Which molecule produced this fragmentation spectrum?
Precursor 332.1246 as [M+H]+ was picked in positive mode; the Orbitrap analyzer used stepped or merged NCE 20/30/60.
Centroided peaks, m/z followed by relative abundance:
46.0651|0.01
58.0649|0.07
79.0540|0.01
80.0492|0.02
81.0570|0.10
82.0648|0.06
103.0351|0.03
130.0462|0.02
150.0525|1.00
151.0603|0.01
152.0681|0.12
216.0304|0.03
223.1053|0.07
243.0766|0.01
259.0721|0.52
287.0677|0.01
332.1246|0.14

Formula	C11H20F3N3O3S
Smiles	CCNC(=O)CN1CC(C(F)(F)F)C(S(=O)(=O)N(C)C)C1
